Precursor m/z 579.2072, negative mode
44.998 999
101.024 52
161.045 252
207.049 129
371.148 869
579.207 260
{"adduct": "[M+HCOO]-", "formula": "C27H34O11", "fragments": "371.148 C21H23O6-, 161.045 C6H9O5-, 101.024 C4H5O3-, 44.998 CHO2-", "groups": "alcohol; methoxy; glycoside; benzene ring", "name": "Phillyrin", "smiles": "COc1ccc(C2OCC3C(c4ccc(OC5OC(CO)C(O)C(O)C5O)c(OC)c4)OCC23)cc1OC", "reported_from": "Forsythia suspensa, Phillyrea latifolia, Forsythia koreana, Bupleurum wenchuanense and others", "instrument": "Orbitrap ID-X", "collision_energy": "NCE 15%"}
